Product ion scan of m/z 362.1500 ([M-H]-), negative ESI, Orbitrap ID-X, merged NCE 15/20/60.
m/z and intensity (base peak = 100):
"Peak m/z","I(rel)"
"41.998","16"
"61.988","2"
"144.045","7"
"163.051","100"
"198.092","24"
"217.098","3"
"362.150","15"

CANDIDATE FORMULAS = C21H21N3O3 (-2.8 ppm), C11H22ClF4N7 (+3.1 ppm), C14H21N9OS (-4.7 ppm); 33 CHNOPSFCl formulas within 5 ppm
FORMULA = C21H21N3O3
FRAGMENTS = 198.092 C13H12NO-; 163.051 C8H7N2O2-; 144.045 C9H6NO-; 41.998 CNO-
DIAGNOSTIC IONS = 41.998 = cyanate
CLASS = Organoheterocyclic compounds > Piperazinoazepines
NP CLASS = Alkaloids / Anthranilic acid alkaloids / Benzodiazepine alkaloids
GROUPS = lactam, ketone, aniline nitrogen, benzene ring, piperazine
SMILES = CC1(C)C=CN2C(=O)C3=CCCN3C(=O)C2CC12Nc1ccccc1C2=O
NAME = Austamide
MAIN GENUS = Aspergillus
